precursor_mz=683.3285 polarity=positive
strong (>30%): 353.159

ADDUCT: [2M+Na]+
FORMULA: C17H22N4O3
FRAGMENTS: 353.159 C17H22N4NaO3+
INSTRUMENT: Bruker timsTOF Pro 2
COLLISION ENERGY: 20 eV
CCS: 252.0
